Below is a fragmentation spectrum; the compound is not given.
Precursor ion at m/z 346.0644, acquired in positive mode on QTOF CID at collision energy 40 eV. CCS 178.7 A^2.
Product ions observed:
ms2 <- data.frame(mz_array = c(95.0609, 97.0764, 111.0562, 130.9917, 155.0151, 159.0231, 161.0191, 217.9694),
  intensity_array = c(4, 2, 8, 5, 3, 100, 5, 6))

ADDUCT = [M+H]+
FORMULA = C11H15N5O4S2
GROUPS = ester; methoxy; sulfonamide; pyrazole
SMILES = CCn1cc(S(=O)(=O)Nc2nnc(CCC(=O)OC)s2)cn1
